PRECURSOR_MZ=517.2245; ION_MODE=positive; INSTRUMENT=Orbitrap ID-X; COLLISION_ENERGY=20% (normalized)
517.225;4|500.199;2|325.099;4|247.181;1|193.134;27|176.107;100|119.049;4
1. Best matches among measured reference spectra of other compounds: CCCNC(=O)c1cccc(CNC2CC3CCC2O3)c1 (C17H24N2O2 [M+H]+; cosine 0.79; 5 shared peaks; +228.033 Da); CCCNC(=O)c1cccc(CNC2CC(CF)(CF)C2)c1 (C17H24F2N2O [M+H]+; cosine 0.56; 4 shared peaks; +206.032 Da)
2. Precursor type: [M+H]+
3. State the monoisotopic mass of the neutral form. 516.2180
4. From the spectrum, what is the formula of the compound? C31H33ClN2O3
5. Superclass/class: Homoisoflavonoids / Homoisoflavones
6. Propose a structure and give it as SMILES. Cc1ccc(C(=O)N(CCCN)C(c2oc3cc(Cl)ccc3c(=O)c2Cc2ccccc2)C(C)C)cc1
